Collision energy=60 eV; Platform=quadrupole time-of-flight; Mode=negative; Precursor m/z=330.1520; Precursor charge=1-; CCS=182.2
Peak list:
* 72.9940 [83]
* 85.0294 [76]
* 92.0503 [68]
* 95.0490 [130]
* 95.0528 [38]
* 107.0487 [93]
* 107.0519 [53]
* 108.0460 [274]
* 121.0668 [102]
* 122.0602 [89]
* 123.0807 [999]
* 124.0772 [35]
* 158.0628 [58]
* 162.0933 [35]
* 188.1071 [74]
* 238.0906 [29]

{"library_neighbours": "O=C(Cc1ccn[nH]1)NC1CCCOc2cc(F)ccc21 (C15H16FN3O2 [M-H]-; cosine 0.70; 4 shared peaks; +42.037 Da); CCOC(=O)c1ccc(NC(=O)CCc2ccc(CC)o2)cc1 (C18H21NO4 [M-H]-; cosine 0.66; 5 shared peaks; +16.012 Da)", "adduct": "[M-H]-", "neutral_mass": "331.1595", "candidate_formulas": "C16H23F2NO4 (-0.7 ppm), C12H25N7S2 (-6.1 ppm), C14H28F3NS2 (-6.8 ppm), C9H26FN7OS2 (-9.5 ppm); 39 CHNOPSFCl formulas within 10 ppm", "formula": "C16H23F2NO4", "smiles": "CC(F)(F)C1(C(=O)N2CCC(C3CCC(C(=O)O)O3)CC2)CC1"}
